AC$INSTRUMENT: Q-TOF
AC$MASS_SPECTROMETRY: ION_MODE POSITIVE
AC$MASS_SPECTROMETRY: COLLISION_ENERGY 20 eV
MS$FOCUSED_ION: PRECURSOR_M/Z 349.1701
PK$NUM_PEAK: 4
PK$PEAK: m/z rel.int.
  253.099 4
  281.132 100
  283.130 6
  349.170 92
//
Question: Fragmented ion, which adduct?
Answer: [M+H]+
Question: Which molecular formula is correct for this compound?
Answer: C17H24N4O2S
Question: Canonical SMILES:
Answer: c1(S(=O)(=O)N2CCN(CCCn3ccnc3)CC2)ccc(C)cc1
